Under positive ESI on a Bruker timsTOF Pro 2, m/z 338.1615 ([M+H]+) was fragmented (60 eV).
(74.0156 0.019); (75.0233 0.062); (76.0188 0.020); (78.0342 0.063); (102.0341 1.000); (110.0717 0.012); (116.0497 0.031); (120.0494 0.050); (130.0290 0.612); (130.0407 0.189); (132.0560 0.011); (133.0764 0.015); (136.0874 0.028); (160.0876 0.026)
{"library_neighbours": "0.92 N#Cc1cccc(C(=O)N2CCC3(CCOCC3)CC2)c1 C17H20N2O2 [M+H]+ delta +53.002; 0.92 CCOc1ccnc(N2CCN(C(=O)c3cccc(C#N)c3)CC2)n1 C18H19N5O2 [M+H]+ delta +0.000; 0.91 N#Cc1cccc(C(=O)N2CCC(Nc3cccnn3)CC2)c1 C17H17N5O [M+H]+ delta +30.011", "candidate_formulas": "C18H19N5O2 (+1.0 ppm), C15H23ClF3N3 (+2.9 ppm), C13H25FN3O4P (-7.3 ppm); 38 CHNOPSFCl formulas within 10 ppm", "formula": "C18H19N5O2", "fragments": "130.0407 C7H4N3+, 130.0290 C8H4NO+, 102.0341 C7H4N+", "groups": "amide; methoxy; nitrile; benzene ring; pyrrolidine", "smiles": "COC1CC(c2nc(C3CC3)n[nH]2)N(C(=O)c2ccc(C#N)cc2)C1"}
